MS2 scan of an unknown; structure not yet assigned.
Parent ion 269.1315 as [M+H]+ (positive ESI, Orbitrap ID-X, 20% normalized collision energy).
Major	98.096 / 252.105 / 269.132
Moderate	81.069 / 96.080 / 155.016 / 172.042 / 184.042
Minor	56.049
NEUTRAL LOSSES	H3N (ammonia) to 252.105
FORMULA	C13H20N2O2S
RDBE	5
GROUPS	primary amine, sulfonamide, benzene ring
SMILES	Cc1ccc(S(=O)(=O)NC2CCCCC2N)cc1
